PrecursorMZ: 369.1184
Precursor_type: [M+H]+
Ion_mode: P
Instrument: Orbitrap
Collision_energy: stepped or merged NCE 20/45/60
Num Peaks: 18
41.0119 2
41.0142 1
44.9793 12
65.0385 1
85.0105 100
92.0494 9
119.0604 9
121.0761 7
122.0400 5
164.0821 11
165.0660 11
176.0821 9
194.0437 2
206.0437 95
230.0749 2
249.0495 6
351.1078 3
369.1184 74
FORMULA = C19H17FN4OS
SMILES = O=C(NCCc1csc(-c2ccc(F)cc2)n1)c1cc2c(nn1)CCC2
